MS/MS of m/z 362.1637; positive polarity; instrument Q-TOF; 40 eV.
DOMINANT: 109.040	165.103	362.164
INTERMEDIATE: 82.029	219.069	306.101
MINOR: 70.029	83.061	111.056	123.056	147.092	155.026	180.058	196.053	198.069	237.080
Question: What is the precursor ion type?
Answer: [M+H]+
Question: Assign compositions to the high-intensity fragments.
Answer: 306.101 C15H17ClN3O2+; 198.069 C10H13ClNO+; 196.053 C10H11ClNO+; 165.103 C9H13N2O+; 109.040 C5H5N2O+; 83.061 C4H7N2+; 82.029 C4H4NO+; 70.029 C3H4NO+
Question: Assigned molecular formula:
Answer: C19H24ClN3O2
Question: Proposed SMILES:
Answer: Cn1cc(C(=O)N2CCOC(c3ccccc3Cl)C2)c(C(C)(C)C)n1
